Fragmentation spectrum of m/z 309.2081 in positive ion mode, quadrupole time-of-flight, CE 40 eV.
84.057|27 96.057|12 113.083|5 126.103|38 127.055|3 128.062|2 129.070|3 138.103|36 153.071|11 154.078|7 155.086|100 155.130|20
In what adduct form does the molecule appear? [M+H]+
Formulas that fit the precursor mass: C19H24N4 (+2.4 ppm), C9H22F2N10 (+3.7 ppm), C16H28N4S (-8.6 ppm), C13H29ClN4O2 (+9.5 ppm); 16 CHNOPSFCl formulas within 10 ppm
Neutral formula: C19H24N4
Which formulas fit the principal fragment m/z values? 155.130 C7H15N4+; 155.086 C12H11+; 138.103 C7H12N3+; 126.103 C6H12N3+; 84.057 C3H6N3+
What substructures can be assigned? secondary amine; benzene ring
Report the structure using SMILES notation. CCCn1c(C)nnc1CNC(C)c1ccc2ccccc2c1
Library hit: [(5-methyl-4-propyl-4H-1,2,4-triazol-3-yl)methyl][1-(naphthalen-2-yl)ethyl]amine
